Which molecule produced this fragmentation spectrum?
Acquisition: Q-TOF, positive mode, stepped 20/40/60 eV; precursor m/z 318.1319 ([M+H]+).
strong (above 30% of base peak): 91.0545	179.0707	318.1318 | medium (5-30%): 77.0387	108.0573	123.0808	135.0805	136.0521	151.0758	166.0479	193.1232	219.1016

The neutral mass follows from [M+H]+ as 318.1319 - 1.0073 = 317.1246 Da.
Candidates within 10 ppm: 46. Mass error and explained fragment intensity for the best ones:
C10H16FN7O4 -0.5 ppm, 100%
C15H18F3NO3 +2.4 ppm, 100%
C13H15N7O3 +3.1 ppm, 100%
C17H19NO5 -5.4 ppm, 100%
Coverage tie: C15H18F3NO3 and C13H15N7O3. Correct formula C15H18F3NO3, mass error +2.4 ppm, RDBE 6.
Product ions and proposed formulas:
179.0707 C10H11O3+, loss of C5H8F3N
166.0479 C6H7F3NO+, loss of C9H12O2
151.0758 C9H11O2+, loss of C6H8F3NO
136.0521 C8H8O2+, loss of C7H11F3NO
123.0808 C8H11O+, loss of C7H8F3NO2
91.0545 C7H7+, loss of C8H12F3NO3
77.0387 C6H5+, loss of C9H14F3NO3; phenyl
Cleaved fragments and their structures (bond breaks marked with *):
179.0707 *C(=O)c1cc(OC)c(C)c(OC)c1
166.0479 *C(=O)N(CC=C)CC(F)(F)F
151.0758 *c1cc(OC)c(C)c(OC)c1
It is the C15H18F3NO3 compound drawn as C=CCN(CC(F)(F)F)C(=O)c1cc(OC)c(C)c(OC)c1.
